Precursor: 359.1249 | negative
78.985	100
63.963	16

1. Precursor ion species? [M-H]-
2. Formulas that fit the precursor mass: C16H22F2N2O3S (+0.7 ppm), C16H25FN2O2S2 (-5.5 ppm), C10H25ClN6O4S (-6.9 ppm), C13H26FO8P (-7.7 ppm); 94 CHNOPSFCl formulas within 10 ppm
3. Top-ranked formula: C16H22F2N2O3S
4. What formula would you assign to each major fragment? 78.985 CH3O2S-; 63.963 O2S-
5. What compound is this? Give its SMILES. CCS(=O)(=O)CC(=O)NC1CCN(Cc2ccc(F)c(F)c2)CC1
6. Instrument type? Bruker timsTOF Pro 2
7. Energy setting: 60 eV
8. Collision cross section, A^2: 194.6
